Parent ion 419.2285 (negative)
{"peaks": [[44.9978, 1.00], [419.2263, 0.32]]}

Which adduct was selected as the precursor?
[M+HCOO]-
Formulas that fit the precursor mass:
C19H34O7 (-0.4 ppm), C15H31ClN8O (-1.7 ppm), C10H28F2N10O3 (-2.9 ppm), C16H26N10O (+3.2 ppm), C20H30N4O3 (-4.0 ppm); 19 CHNOPSFCl formulas within 5 ppm
Formula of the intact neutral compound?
C19H34O7
Formula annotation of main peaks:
44.9978 CHO2-
Any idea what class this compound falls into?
Fatty acyl glycosides
Known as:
Linarionoside B
Deduced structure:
CC1=C(CCC(C)OC2OC(CO)C(O)C(O)C2O)C(C)(C)CC(O)C1
Instrument:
Orbitrap ID-X
Which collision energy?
merged NCE 15/20/60
